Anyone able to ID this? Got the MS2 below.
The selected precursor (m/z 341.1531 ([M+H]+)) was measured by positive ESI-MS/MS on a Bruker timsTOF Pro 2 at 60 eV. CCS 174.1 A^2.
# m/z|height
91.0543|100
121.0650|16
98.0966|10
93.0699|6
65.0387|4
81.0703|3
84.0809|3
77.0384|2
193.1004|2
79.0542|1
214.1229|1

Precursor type [M+H]+; M(neutral) = 341.1531 - 1.0073 = 340.1458 Da.
formula_candidates=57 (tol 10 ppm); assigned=C16H24N2O4S; error=+0.4 ppm; rdbe=6
Product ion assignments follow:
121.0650 C8H9O+, loss of C8H16N2O3S
98.0966 C6H12N+, loss of C10H13NO4S
93.0699 C7H9+, loss of C9H16N2O4S
91.0543 C7H7+, loss of C9H18N2O4S; benzyl/tropylium
65.0387 C5H5+, loss of C11H20N2O4S
The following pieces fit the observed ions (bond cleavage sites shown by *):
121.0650 *Cc1ccccc1OC
98.0966 *CC1CCCCN1*
93.0699 *Cc1ccccc1*
91.0543 *Cc1ccccc1*
Result: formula C16H24N2O4S, SMILES C(NS(C)(=O)=O)C1CCCCN1C(=O)Cc1ccccc1OC
Be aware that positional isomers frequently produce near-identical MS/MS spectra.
